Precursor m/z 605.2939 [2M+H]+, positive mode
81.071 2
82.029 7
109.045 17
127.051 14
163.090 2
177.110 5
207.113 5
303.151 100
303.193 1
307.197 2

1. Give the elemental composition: C17H19FN2O2
2. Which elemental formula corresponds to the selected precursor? C34H39F2N4O4+
3. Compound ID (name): N-{[1-(4-fluorophenyl)cyclopentyl]methyl}-3-methyl-1,2-oxazole-5-carboxamide
4. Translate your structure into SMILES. c1cc(C2(CNC(=O)c3cc(C)no3)CCCC2)ccc1F
5. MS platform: Bruker timsTOF Pro 2
6. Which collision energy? stepped 20/40/60 eV
7. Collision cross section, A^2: 244.2
